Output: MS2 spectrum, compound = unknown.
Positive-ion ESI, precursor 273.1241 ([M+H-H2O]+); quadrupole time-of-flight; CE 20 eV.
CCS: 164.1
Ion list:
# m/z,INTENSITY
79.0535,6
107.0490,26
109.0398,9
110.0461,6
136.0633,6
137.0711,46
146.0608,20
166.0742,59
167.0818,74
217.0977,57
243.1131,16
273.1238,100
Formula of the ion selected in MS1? C15H17N2O3+
Identify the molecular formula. C15H18N2O4
What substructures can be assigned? alcohol; benzene ring
Connectivity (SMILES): OCc1ccc(OCc2nnc(C3CCCOC3)o2)cc1
